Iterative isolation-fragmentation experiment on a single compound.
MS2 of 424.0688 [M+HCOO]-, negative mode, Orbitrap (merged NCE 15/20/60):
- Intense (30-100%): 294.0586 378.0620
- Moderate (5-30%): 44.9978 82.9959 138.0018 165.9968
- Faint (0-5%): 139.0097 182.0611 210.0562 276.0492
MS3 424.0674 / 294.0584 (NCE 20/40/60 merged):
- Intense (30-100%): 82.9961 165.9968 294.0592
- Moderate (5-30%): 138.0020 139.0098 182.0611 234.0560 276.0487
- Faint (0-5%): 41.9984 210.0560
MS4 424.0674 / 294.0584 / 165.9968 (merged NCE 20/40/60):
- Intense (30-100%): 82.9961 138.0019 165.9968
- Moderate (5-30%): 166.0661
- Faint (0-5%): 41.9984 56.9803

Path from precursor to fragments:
C22H18NO4S2-, minus C5H6O2S gives C17H12NO2S-, minus C10H8 gives C7H4NO2S-
1. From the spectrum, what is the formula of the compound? C21H17NO2S2
2. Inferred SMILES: O=C(NCC(O)(c1ccsc1)c1cccs1)c1cccc2ccccc12
